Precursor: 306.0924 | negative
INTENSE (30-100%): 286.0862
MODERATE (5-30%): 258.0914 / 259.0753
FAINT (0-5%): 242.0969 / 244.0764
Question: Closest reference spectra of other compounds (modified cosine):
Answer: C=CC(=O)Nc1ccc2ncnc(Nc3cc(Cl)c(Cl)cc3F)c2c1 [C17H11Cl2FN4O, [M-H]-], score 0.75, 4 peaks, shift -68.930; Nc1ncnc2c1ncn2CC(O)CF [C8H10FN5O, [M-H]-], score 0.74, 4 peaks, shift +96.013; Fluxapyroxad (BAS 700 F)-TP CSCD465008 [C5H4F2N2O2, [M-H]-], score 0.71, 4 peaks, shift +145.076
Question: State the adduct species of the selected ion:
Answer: [M-H]-
Question: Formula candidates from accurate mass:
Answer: C12H19F2N3S2 (+2.7 ppm), C19H14FNO2 (-3.8 ppm), C12H19FNO5P (+3.9 ppm); 25 CHNOPSFCl formulas within 5 ppm
Question: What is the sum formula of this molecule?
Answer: C19H14FNO2
Question: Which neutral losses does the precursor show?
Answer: FH (hydrogen fluoride) to 286.0862
Question: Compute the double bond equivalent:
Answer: 13
Question: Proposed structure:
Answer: N#CCc1ccccc1C#Cc1ccc(CCC(=O)O)c(F)c1
Question: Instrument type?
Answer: Orbitrap ID-X
Question: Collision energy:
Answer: NCE 20%
